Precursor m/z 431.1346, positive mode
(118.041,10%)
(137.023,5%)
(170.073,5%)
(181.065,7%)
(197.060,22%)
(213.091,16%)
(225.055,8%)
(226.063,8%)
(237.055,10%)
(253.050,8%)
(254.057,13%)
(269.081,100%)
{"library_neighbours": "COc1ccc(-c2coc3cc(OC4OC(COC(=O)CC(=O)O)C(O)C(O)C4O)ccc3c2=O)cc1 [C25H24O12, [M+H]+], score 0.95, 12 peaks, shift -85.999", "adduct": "[M+H]+", "formula": "C22H22O9", "fragments": "269.081 C16H13O4+; 254.057 C15H10O4+; 253.050 C15H9O4+; 237.055 C15H9O3+; 226.063 C14H10O3+; 225.055 C14H9O3+; 118.041 C8H6O+", "smiles": "C1(CO)OC(Oc2ccc3c(=O)c(-c4ccc(OC)cc4)coc3c2)C(O)C(O)C1O", "name": "Ononin", "reported_from": "Trifolium pratense, Glycyrrhiza uralensis, Cicer arietinum and 55 more", "instrument": "Orbitrap ID-X, MSn scans merged into one pseudo-MS2", "collision_energy": "merged NCE 15/20/40/60"}
